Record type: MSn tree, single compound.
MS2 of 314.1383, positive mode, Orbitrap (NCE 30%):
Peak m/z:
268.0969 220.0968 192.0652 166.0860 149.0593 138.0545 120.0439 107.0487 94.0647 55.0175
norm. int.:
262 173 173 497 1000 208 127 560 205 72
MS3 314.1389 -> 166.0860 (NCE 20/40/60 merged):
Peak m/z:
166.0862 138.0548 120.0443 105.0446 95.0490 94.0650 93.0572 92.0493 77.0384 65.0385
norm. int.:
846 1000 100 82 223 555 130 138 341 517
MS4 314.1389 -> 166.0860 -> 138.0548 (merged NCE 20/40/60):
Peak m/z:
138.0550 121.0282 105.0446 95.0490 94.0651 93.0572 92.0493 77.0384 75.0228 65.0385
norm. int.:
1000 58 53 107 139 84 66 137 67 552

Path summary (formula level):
C18H20NO4+ -(C9H8O2)-> C9H12NO2+ -(C2H4)-> C7H8NO2+
Adduct: [M+H]+. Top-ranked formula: C18H19NO4. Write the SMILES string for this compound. CCOC(=O)c1cccc(NC(=O)CCOc2ccccc2)c1.
